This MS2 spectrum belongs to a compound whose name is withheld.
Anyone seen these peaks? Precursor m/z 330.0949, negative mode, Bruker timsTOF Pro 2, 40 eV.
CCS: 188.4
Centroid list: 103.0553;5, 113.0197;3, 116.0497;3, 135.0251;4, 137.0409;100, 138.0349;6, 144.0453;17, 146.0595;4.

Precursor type [M-H]-; M(neutral) = 330.0949 + 1.0073 = 331.1022 Da.
formula_candidates=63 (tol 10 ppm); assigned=C18H15F2NO3; error=+0.5 ppm; rdbe=11
Assigned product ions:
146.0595 C9H8NO-, loss of C9H6F2O2
144.0453 C9H6NO-, loss of C9H8F2O2
138.0349 C10H4N-, loss of C8H10F2O3
137.0409 C8H6FO-, loss of C10H8FNO2
135.0251 C8H4FO-, loss of C10H10FNO2
116.0497 C8H6N-, loss of C10H8F2O3
103.0553 C8H7-, loss of C10H7F2NO3
Hit: (3R)-3-({bicyclo[4.2.0]octa-1,3,5-trien-7-yl}formamido)-3-(2,4-difluorophenyl)propanoic acid, C18H15F2NO3, O=C(O)CC(NC(=O)C1Cc2ccccc21)c1ccc(F)cc1F
